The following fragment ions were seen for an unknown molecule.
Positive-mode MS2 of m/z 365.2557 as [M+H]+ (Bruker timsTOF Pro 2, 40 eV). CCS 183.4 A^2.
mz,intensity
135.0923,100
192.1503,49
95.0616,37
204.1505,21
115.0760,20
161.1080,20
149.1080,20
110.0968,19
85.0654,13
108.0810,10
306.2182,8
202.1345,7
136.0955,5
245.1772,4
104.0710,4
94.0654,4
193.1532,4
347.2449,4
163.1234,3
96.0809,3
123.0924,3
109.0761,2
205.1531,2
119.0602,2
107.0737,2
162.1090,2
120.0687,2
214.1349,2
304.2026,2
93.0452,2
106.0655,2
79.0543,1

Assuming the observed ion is [M+H]+, M is 365.2557 - 1.0073 = 364.2484 Da.
A 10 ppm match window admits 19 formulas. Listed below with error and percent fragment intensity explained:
C19H32N4O3 +2.7 ppm, 97%
C17H29FN8 -4.1 ppm, 83%
C24H32N2O -8.3 ppm, 85%
C19H32N4O3 explains m/z 115.0760 as C6H11O2+, a fragment for which C24H32N2O has no subformula.
Record: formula C19H32N4O3; mass accuracy +2.7 ppm; RDBE 6; chosen by fragment support.
MS2 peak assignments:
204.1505 C12H18N3+, loss of C7H15NO3
192.1503 C11H18N3+, loss of C8H15NO3
161.1080 C10H13N2+, loss of C9H20N2O3
149.1080 C9H13N2+, loss of C10H20N2O3
135.0923 C8H11N2+, loss of C11H22N2O3
115.0760 C6H11O2+, loss of C13H22N4O
110.0968 C7H12N+, loss of C12H21N3O3
95.0616 C5H7N2+, loss of C14H26N2O3
85.0654 C5H9O+, loss of C14H24N4O2
Bond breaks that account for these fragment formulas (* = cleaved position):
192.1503 *CC1CCCN(C)C1c1cnn(C)c1
115.0760 *COCC1CCCO1
110.0968 *CC1CCCN(C)C1*
95.0616 *C(*)c1cnn(C)c1
Result: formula C19H32N4O3, SMILES CN(CC1CCCN(C)C1c1cnn(C)c1)C(=O)COCC1CCCO1
